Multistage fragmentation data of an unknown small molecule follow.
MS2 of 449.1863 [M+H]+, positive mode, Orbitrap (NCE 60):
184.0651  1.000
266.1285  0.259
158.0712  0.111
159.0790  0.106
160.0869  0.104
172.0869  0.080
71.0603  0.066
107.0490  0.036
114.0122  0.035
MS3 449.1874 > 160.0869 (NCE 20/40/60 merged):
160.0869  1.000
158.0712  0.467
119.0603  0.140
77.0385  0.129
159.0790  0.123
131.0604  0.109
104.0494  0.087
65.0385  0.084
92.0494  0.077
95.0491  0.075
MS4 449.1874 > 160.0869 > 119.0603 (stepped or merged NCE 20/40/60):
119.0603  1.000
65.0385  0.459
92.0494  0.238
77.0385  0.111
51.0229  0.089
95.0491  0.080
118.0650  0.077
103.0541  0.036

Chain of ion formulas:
C22H25N8OS+ -(C13H15N5OS)-> C9H10N3+ -(C2H3N)-> C7H7N2+
Formula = C22H24N8OS
Smiles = CN(C)c1nc(N)nc(CSc2nnc(CCc3ccccc3O)n2-c2ccccc2)n1
